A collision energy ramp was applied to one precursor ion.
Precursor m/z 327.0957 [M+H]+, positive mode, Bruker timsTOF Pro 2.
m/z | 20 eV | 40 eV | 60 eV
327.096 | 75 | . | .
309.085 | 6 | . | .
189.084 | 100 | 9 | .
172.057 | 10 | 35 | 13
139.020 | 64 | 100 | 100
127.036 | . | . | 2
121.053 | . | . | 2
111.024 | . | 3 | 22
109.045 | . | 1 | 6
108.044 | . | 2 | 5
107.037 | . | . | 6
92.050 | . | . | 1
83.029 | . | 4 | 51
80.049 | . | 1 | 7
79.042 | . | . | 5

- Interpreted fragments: 139.020 C7H4FO2+; 111.024 C6H4FO+; 83.029 C5H4F+
- MolecularFormula: C15H13F3N2O3
- Which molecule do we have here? N-{[6-(2,2-difluoroethoxy)pyridin-2-yl]methyl}-2-fluoro-4-hydroxybenzamide
- Predicted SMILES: O=C(NCc1cccc(OCC(F)F)n1)c1ccc(O)cc1F
